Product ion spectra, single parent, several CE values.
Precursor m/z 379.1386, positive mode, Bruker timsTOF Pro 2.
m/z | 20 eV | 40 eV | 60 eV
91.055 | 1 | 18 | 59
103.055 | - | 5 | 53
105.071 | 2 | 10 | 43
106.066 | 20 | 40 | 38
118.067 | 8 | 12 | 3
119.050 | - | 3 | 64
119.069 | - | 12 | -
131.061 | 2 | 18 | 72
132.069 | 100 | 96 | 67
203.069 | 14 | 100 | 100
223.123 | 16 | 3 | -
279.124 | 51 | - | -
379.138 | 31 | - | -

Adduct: [M+H]+
Fragments: 279.124 C16H15N4O+, 203.069 C10H10F3O+
Formula: C18H17F3N4O2
Smiles: O=C(Cn1nnc2ccccc21)NCc1ccc(COCC(F)(F)F)cc1
Name: 2-(1H-1,2,3-benzotriazol-1-yl)-N-({4-[(2,2,2-trifluoroethoxy)methyl]phenyl}methyl)acetamide
